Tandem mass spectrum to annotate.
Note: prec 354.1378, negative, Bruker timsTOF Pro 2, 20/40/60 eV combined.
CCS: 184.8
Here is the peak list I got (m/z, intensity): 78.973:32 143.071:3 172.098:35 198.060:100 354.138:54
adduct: [M-H]-
formula: C17H25NO5S
smiles: CCc1ccc(CS(=O)(=O)NCC(C(=O)O)C2CCOCC2)cc1
